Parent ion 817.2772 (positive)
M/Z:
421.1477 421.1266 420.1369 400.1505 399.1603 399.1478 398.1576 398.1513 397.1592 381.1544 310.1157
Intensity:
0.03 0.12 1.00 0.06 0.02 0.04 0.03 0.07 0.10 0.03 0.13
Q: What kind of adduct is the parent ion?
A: [2M+Na]+
Q: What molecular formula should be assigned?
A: C21H23N3O3S
Q: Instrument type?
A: Bruker timsTOF Pro 2
Q: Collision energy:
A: 20/40/60 eV combined
Q: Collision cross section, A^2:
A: 257.8
